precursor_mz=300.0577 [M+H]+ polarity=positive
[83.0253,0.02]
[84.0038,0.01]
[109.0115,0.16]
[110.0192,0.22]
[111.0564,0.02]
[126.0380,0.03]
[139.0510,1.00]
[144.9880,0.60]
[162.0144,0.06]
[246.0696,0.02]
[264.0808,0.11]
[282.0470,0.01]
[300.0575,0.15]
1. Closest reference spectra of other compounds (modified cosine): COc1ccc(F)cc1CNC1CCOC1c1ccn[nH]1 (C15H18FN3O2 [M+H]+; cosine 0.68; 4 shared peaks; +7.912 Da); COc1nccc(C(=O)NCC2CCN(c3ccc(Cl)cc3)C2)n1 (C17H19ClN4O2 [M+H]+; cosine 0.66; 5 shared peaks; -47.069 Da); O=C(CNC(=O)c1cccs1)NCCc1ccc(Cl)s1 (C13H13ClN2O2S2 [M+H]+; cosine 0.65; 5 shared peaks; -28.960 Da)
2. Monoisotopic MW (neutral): 299.0495
3. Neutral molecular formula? C12H14ClN3O2S
4. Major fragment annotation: 144.9880 C6H6ClS+; 139.0510 C6H7N2O2+; 110.0192 C6H6S+
5. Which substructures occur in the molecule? amide, thiophene, aryl chloride
6. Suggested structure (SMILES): Cc1noc(CCC(=O)NCCc2ccc(Cl)s2)n1
7. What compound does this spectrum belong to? N-[2-(5-chlorothiophen-2-yl)ethyl]-3-(3-methyl-1,2,4-oxadiazol-5-yl)propanamide
8. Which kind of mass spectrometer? Bruker timsTOF Pro 2
9. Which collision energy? stepped 20/40/60 eV
10. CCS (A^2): 163.3
